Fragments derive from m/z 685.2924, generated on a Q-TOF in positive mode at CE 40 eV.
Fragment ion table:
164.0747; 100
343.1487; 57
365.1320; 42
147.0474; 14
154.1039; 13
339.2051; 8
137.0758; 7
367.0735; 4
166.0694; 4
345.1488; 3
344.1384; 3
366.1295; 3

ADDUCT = [2M+H]+
FORMULA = C16H23FN2O3S
GROUPS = sulfone; urea; benzene ring; aryl fluoride
NAME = 1-[(1,1-dioxo-1lambda6-thian-4-yl)methyl]-3-[2-(4-fluoro-2-methylphenyl)ethyl]urea
SMILES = Cc1cc(F)ccc1CCNC(=O)NCC1CCS(=O)(=O)CC1
